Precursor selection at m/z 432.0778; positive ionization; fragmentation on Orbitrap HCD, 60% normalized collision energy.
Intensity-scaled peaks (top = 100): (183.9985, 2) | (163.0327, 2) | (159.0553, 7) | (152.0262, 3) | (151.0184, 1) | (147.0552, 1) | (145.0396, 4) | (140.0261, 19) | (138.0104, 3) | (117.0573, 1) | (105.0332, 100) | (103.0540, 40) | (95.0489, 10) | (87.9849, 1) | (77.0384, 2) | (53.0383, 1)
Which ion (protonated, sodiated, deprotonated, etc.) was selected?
[M+H]+
Uncharged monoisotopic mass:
431.0707
Identify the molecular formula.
C20H18ClN3O4S
Structure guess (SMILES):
CCOC(=O)CN(C(=O)CSc1nnc(-c2ccccc2)o1)c1ccc(Cl)cc1
